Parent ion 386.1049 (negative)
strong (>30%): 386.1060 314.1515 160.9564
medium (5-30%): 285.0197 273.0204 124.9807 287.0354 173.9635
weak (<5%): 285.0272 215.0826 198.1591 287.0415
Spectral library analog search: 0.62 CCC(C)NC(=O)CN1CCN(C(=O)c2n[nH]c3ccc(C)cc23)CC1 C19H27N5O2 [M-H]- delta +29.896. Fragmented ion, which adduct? [M-H]-. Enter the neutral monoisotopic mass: 387.1116. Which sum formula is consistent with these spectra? C17H23Cl2N3O3. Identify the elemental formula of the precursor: C17H22Cl2N3O3-. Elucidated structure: CCC(C)NC(=O)CN1CCN(C(=O)c2c(O)cc(Cl)cc2Cl)CC1. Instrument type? Bruker timsTOF Pro 2. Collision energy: 40 eV. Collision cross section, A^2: 187.3.
